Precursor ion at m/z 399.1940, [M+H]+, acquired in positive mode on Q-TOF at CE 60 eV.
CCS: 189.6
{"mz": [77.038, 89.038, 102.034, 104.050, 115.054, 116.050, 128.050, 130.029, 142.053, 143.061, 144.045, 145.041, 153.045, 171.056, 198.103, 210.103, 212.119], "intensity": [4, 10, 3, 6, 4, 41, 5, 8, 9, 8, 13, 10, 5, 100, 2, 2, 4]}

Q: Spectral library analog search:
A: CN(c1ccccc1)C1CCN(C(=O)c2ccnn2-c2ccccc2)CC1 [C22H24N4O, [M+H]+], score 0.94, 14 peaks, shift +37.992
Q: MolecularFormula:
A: C23H22N6O
Q: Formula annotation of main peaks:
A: 171.056 C10H7N2O+, 145.041 C8H5N2O+, 142.053 C9H6N2+
Q: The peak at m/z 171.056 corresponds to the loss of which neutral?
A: C13H16N4
Q: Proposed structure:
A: O=C(c1ccnn1-c1ccccc1)N1CCCC(c2n[nH]c(-c3ccccc3)n2)C1
Q: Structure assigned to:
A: 3-(5-phenyl-1H-1,2,4-triazol-3-yl)-1-(1-phenyl-1H-pyrazole-5-carbonyl)piperidine
